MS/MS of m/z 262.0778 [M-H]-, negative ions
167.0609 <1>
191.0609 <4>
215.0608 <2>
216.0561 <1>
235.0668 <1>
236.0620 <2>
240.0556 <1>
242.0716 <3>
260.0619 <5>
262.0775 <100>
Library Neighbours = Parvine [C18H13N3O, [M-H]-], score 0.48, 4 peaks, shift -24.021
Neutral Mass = 263.0859
Candidate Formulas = C8H14FN5O2S (-0.6 ppm), C16H10FN3 (-3.0 ppm), C11H13N5OS (+3.8 ppm); 10 CHNOPSFCl formulas within 5 ppm
Formula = C16H10FN3
Fragments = 242.0716 C16H8N3-
Smiles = Fc1ccc(-c2ccc3c(c2)[nH]c2ccncc23)cn1
Instrument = Orbitrap ID-X
Collision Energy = stepped or merged NCE 20/60/75
